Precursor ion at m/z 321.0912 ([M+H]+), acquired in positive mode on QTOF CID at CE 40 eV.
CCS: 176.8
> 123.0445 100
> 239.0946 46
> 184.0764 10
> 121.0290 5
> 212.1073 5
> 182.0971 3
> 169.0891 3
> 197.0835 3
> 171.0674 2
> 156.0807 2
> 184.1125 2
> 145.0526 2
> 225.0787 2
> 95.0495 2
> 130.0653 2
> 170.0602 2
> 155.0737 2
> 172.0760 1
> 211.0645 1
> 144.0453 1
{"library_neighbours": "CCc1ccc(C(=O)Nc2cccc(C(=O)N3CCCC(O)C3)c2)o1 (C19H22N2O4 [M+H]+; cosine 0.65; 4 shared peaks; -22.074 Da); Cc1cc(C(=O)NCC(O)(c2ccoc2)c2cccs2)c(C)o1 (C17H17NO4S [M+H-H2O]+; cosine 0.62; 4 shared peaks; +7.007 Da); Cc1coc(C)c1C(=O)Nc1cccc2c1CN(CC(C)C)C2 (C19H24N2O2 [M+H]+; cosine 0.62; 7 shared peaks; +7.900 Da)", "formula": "C15H16N2O4S", "fragments": "239.0946 C15H13NO2+, 184.0764 C12H10NO+, 123.0445 C7H7O2+", "rdbe": "9", "smiles": "CCc1ccc(C(=O)N2CCc3ccc(S(N)(=O)=O)cc32)o1"}
